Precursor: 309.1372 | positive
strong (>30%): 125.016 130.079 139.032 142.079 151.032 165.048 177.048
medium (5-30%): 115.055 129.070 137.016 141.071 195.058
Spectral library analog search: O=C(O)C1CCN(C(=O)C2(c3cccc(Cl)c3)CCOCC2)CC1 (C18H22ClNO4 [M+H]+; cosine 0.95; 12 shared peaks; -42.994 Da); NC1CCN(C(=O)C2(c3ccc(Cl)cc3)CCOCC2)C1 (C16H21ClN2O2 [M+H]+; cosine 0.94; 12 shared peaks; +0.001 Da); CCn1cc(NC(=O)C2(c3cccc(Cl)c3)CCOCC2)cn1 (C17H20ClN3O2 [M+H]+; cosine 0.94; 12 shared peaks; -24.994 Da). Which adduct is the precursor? [M+H]+. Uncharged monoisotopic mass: 308.1292. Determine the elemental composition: C16H21ClN2O2. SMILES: NC1CCN(C(=O)C2(c3cccc(Cl)c3)CCOCC2)C1. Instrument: Bruker timsTOF Pro 2. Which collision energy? 40 eV. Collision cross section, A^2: 167.2.
